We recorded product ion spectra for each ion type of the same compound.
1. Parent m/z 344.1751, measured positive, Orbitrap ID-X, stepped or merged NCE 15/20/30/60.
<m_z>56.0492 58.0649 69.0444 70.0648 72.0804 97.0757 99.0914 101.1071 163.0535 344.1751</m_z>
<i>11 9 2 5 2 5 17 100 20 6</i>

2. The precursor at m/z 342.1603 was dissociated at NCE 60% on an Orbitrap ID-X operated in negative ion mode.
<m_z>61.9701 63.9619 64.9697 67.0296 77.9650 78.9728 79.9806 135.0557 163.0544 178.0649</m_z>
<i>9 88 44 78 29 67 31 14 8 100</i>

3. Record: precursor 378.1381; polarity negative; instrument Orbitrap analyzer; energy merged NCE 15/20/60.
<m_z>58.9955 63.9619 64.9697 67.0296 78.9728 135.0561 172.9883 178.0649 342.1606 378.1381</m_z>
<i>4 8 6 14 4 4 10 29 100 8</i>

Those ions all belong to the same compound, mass 343.1678 from 344.1751 as [M+H]+, 343.1676 from 342.1603 as [M-H]-, 343.1687 from 378.1381 as [M+Cl]-.
FORMULA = C14H25N5O3S
FRAGMENTS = from the [M+Cl]- precursor, 342.1606 C14H24N5O3S-; 178.0649 C5H12N3O2S-; 67.0296 C3H3N2-; 64.9697 HO2S-; 63.9619 O2S-
SMILES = CN1CCN(S(=O)(=O)NC2CC(Cn3cccn3)CC2O)CC1
